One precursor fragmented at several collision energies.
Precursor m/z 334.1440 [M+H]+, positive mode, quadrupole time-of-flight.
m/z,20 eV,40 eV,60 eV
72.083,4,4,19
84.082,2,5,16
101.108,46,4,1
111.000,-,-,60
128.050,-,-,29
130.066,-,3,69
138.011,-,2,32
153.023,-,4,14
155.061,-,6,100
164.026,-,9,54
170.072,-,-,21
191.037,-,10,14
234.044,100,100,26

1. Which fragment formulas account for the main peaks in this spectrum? 234.044 C11H9ClN3O+, 191.037 C10H8ClN2+, 111.000 C6H4Cl+, 101.108 C5H13N2+, 84.082 C5H10N+, 72.083 C4H10N+
2. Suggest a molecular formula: C16H20ClN5O
3. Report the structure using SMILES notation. Cc1cn(-c2ccc(Cl)cc2)nc1NC(=O)N1CC(N(C)C)C1
4. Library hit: N-[1-(4-chlorophenyl)-4-methyl-1H-pyrazol-3-yl]-3-(dimethylamino)azetidine-1-carboxamide
